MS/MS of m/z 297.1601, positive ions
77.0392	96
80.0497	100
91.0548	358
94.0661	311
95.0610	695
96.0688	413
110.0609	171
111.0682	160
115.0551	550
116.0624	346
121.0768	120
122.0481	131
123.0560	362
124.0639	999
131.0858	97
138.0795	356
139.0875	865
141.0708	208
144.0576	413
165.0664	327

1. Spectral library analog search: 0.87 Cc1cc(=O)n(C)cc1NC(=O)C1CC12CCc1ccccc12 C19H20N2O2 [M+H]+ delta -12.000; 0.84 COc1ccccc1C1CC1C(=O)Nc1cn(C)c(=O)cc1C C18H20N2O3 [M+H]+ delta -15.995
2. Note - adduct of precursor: [M+H]+
3. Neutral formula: C18H20N2O2
4. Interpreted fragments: 144.0576 C10H8O+; 139.0875 C7H11N2O+; 124.0639 C6H8N2O+; 123.0560 C6H7N2O+; 115.0551 C9H7+; 96.0688 C5H8N2+; 95.0610 C5H7N2+; 91.0548 C7H7+
5. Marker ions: 91.0548 = benzyl/tropylium
6. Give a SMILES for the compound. Cc1cc(=O)n(C)cc1NC(=O)C1CC1c1ccccc1C
7. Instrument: Bruker timsTOF Pro 2
8. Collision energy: 60 eV
9. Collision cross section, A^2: 180.8
